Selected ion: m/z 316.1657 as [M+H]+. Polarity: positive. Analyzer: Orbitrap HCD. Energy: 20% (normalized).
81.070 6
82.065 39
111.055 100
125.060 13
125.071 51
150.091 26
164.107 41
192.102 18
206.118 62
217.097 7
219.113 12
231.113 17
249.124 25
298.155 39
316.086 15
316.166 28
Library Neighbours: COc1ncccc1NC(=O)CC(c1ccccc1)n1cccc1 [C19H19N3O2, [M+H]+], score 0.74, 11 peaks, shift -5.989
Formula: C17H21N3O3
Rdbe: 9
Smiles: COc1ncccc1NC(=O)CC1(n2cccc2)CCOCC1
Name: EiM08-38832
